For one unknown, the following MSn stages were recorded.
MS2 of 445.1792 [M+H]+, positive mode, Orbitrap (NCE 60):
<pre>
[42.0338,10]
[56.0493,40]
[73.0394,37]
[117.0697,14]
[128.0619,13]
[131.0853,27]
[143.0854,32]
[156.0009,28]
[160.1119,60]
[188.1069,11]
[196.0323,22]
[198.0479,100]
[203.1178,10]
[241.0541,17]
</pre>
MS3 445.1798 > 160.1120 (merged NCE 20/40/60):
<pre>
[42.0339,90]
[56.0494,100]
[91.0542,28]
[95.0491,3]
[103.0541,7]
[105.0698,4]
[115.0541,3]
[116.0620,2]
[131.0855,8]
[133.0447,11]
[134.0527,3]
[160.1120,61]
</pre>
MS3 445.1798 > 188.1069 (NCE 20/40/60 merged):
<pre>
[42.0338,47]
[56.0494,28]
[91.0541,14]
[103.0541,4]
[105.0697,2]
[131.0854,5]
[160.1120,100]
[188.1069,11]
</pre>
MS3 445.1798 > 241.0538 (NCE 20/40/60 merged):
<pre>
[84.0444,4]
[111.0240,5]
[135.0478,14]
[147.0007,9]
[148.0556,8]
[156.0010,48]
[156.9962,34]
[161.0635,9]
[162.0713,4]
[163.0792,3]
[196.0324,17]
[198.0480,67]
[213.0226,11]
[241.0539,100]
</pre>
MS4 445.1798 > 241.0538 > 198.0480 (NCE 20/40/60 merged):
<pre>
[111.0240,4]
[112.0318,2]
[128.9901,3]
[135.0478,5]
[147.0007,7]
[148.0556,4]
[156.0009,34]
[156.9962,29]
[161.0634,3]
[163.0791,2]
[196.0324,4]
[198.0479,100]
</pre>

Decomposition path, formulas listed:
C23H27ClFN4O2+ -(C12H13ClFN3O2)-> C11H14N+
C23H27ClFN4O2+ -(C11H13ClFN3O)-> C12H14NO+
C23H27ClFN4O2+ -(C12H16N2O)-> C11H11ClFN2O+ -(CHNO)-> C10H10ClFN+
Formula: C23H26ClFN4O2
Smiles: NC(=O)C1(c2ccccc2)CCN(C(=O)NC2CCN(c3ccc(Cl)c(F)c3)C2)CC1
